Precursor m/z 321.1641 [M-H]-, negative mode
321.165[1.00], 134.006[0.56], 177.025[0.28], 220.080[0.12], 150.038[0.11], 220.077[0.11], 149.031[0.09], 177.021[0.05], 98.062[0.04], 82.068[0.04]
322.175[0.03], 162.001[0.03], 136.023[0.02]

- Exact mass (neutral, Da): 322.1715
- Formulas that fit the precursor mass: C17H26N2O2S (-0.4 ppm), C14H25ClF2N4 (-6.8 ppm), C13H22N8S (+8.0 ppm); 29 CHNOPSFCl formulas within 10 ppm
- Neutral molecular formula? C17H26N2O2S
- Which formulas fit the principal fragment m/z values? 220.080 C12H14NOS-, 177.025 C9H7NOS-, 150.038 C8H8NS-, 149.031 C8H7NS-, 98.062 C5H8NO-, 82.068 C5H8N-
- DBE: 6
- Translate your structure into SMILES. CC(C)Sc1ccc(C(C)NC(=O)N2CCCC(O)C2)cc1
- Instrument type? Bruker timsTOF Pro 2
- Which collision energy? 20/40/60 eV combined
- CCS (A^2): 184.1
